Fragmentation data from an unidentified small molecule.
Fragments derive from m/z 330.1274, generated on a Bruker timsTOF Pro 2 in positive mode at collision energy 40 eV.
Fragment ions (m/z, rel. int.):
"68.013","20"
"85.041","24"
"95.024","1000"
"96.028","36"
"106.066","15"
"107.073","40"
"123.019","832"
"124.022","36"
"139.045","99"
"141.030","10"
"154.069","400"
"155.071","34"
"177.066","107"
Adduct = [M+H]+
Formula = C17H19N3O2S
Smiles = CSc1cccc(N(C)C(=O)c2cnc(OCC3CC3)cn2)c1
